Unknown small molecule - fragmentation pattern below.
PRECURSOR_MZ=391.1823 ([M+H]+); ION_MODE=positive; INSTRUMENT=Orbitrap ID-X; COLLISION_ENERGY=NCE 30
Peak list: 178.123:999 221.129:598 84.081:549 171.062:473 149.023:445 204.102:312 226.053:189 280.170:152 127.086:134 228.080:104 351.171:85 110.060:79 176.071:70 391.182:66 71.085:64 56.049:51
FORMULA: C21H24F2N2O3
SMILES: CC(NC(=O)N1CCC(c2ccc(O)cc2)CC1)c1cccc(OC(F)F)c1
